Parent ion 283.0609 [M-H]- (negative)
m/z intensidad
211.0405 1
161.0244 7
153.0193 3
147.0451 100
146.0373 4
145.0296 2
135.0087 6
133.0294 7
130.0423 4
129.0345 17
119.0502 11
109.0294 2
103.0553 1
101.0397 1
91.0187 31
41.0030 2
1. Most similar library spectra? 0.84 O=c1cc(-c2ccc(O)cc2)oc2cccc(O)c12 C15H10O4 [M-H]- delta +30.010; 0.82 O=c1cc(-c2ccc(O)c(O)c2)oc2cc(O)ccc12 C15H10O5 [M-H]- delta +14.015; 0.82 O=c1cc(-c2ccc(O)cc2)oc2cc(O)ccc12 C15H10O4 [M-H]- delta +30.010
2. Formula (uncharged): C16H12O5
3. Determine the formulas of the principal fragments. 147.0451 C9H7O2-; 129.0345 C9H5O-; 91.0187 C6H3O-
4. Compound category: Homoisoflavonoids
5. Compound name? Sappanone a
6. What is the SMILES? O=C1C(=Cc2ccc(O)c(O)c2)COc2cc(O)ccc21
7. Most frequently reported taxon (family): Fabaceae
8. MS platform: Orbitrap ID-X
9. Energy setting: NCE 60%
